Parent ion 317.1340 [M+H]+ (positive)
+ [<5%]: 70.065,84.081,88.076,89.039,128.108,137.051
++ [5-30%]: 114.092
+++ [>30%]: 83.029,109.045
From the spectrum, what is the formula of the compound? C14H21FN2O3S
Fragment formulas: 128.108 C7H14NO+, 114.092 C6H12NO+, 109.045 C7H6F+, 89.039 C7H5+
From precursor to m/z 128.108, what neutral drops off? C7H8FNO2S
Total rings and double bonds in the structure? 5
Structure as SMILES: Cc1ccc(S(=O)(=O)NCC(C)N2CCOCC2)cc1F
Which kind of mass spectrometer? Bruker timsTOF Pro 2
Collision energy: 60 eV
CCS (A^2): 170.2
